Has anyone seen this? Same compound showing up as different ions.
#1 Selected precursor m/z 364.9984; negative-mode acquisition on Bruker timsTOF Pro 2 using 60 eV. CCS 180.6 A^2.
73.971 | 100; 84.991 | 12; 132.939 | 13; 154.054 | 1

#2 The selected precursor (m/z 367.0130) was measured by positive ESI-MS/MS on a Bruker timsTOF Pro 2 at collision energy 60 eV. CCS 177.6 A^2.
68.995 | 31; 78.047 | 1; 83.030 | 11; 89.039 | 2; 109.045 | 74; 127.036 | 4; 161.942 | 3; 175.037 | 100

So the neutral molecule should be 366.0057 from 364.9984 as [M-H]-, 366.0057 from 367.0130 as [M+H]+.
Question: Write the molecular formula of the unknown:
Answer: C13H10ClF3N2O3S
Question: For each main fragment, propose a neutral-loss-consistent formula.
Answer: from the [M-H]- precursor, 132.939 C3ClNOS-, 84.991 CF3O-
Question: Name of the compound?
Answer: 4-chloro-3-hydroxy-N-methyl-N-{[4-(trifluoromethoxy)phenyl]methyl}-1,2-thiazole-5-carboxamide
Question: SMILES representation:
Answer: CN(Cc1ccc(OC(F)(F)F)cc1)C(=O)c1snc(O)c1Cl
